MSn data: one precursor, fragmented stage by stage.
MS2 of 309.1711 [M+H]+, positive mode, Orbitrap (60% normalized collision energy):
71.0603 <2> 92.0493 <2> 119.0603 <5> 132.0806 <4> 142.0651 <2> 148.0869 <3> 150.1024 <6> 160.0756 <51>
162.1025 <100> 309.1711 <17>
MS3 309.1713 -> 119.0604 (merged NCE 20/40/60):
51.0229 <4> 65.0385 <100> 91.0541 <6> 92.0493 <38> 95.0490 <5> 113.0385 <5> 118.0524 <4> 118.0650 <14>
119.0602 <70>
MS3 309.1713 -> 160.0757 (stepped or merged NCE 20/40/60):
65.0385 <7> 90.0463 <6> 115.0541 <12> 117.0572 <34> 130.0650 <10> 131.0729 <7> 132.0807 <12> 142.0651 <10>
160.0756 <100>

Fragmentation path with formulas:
C18H21N4O+ -(C11H14N2O)-> C7H7N2+
C18H21N4O+ -(C8H11N3)-> C10H10NO+
FORMULA	C18H20N4O
SMILES	n12c(cccc1=O)C1CC(CN(c3ncnc4c3CCC4)C1)C2
